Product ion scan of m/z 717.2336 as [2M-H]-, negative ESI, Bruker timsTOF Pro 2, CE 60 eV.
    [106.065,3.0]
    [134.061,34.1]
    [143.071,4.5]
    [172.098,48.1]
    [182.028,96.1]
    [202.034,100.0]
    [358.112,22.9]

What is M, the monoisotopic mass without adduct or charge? 359.1203
Which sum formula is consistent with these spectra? C16H22FNO5S
SMILES: Cc1ccc(CS(=O)(=O)NCC(C(=O)O)C2CCOCC2)c(F)c1
